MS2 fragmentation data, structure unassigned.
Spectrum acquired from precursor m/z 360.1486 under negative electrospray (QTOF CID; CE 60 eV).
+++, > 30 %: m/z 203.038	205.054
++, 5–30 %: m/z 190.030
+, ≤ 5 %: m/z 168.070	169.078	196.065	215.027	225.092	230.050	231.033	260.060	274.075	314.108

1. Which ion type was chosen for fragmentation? [M-H]-
2. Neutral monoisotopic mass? 361.1557
3. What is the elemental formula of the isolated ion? C19H23ClN3O2-
4. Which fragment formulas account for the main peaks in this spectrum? 260.060 C13H11ClN3O-, 205.054 C11H10ClN2-, 203.038 C11H8ClN2-
5. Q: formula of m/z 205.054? C11H10ClN2-
6. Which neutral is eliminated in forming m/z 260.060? C6H12O
7. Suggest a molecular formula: C19H24ClN3O2
8. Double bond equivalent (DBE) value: 9
9. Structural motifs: amide, alcohol, benzene ring, piperidine, imidazole, aryl chloride
10. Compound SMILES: c1(-c2nc(C(=O)N3CCC(CO)CC3C)c(CC)[nH]2)ccc(Cl)cc1
